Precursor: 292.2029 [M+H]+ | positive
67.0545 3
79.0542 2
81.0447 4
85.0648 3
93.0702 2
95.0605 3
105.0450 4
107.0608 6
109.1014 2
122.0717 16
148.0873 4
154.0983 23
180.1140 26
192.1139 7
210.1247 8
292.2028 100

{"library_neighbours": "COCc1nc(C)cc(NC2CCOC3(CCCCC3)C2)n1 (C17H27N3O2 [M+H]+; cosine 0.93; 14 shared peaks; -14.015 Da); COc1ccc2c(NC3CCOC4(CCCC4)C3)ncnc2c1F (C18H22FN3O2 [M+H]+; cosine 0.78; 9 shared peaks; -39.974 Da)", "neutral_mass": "291.1947", "candidate_formulas": "C9H25N9S (+0.9 ppm), C15H30ClNO2 (-3.0 ppm), C16H25N3O2 (+3.3 ppm); 9 CHNOPSFCl formulas within 10 ppm", "formula": "C16H25N3O2", "smiles": "O1CCC(Nc2cc(C)nc(COC)n2)CC12CCCC2", "instrument": "Bruker timsTOF Pro 2", "collision_energy": "stepped 20/40/60 eV", "ccs": "177.7"}
